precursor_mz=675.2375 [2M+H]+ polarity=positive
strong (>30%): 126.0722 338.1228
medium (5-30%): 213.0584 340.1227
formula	C17H20FNO3S
precursor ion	C34H41F2N2O6S2+
fragments	213.0584 C10H13O3S+
smiles	COc1cc(C(C)Nc2ccc(C)cc2F)ccc1S(C)(=O)=O
instrument	Bruker timsTOF Pro 2
collision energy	20 eV
ccs	246.7
